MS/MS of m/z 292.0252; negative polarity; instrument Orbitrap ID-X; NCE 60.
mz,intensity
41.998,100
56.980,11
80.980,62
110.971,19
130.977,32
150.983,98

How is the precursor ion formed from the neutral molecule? [M-H]-
Which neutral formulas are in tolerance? C6H11ClF3N5OS (-0.1 ppm), C16H7NO5 (+0.2 ppm), C11H10F3NO3S (-3.0 ppm), C9H10ClF2N5S (+3.8 ppm); 28 CHNOPSFCl formulas within 5 ppm
From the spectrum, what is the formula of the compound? C11H10F3NO3S
Anyone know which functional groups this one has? carboxylic acid; amide; thiophene; trifluoromethyl
Suggested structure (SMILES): O=C(NCC1(C(=O)O)CC1)c1cscc1C(F)(F)F
